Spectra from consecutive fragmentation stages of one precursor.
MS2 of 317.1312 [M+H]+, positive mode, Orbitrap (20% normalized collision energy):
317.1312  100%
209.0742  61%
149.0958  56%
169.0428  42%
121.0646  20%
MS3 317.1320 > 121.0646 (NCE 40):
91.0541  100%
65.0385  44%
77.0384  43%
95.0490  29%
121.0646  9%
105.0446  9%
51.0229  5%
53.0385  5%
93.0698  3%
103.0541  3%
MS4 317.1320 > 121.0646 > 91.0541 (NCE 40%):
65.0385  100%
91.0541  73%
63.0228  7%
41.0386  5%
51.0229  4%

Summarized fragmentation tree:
C17H21N2O2S+ -(C9H12N2OS)-> C8H9O+ -(CH2O)-> C7H7+
Formula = C17H20N2O2S
Smiles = c12c([nH]c(SCCCOc3ccc(C)cc3)nc1=O)CCC2
